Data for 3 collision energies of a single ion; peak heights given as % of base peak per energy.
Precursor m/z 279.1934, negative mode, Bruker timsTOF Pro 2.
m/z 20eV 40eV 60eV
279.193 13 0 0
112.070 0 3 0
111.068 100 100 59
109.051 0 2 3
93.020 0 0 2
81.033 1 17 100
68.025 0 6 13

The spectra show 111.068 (C4H7N4-) as the strongest signal at low energy, with 81.033 (C5H5O-) taking its place at high energy.
Adduct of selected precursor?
[M-H]-
Candidate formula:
C13H24N6O
What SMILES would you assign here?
C(C)N1CCCCC1CNC(=O)N(C)Cc1nnc[nH]1
